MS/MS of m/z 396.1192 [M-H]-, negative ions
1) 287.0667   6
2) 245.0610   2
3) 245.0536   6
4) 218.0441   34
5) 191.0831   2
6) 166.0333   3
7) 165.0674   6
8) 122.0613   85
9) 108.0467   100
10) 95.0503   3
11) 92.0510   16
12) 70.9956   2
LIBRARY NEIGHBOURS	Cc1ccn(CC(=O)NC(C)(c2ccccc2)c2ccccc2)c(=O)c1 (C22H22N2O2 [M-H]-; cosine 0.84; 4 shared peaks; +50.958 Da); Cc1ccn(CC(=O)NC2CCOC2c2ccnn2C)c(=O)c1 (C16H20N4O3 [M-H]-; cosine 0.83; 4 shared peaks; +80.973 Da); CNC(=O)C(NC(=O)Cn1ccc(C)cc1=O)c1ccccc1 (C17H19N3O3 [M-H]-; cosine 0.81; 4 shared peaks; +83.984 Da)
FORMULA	C21H20FN3O2S
PRECURSOR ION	C21H19FN3O2S-
SMILES	Cc1ccn(CC(=O)NC2CCCc3nc(-c4ccc(F)cc4)sc32)c(=O)c1
INSTRUMENT	Bruker timsTOF Pro 2
COLLISION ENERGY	40 eV
CCS	200.1
